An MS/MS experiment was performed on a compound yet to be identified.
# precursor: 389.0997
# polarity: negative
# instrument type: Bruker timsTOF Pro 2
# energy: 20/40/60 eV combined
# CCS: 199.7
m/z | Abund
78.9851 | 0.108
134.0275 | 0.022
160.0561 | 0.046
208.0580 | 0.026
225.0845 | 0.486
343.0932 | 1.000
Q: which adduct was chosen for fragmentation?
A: [M+HCOO]-
Q: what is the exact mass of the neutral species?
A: 344.1006
Q: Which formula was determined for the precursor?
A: C16H19F2N2O5S-
Q: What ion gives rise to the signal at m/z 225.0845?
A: C11H11F2N2O-
Q: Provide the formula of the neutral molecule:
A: C15H18F2N2O3S
Q: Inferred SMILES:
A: O=C(NC1CCS(=O)(=O)C1)NC1CCCc2c(F)cc(F)cc21
Q: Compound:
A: 1-[(1R)-5,7-difluoro-1,2,3,4-tetrahydronaphthalen-1-yl]-3-(1,1-dioxo-1lambda6-thiolan-3-yl)urea
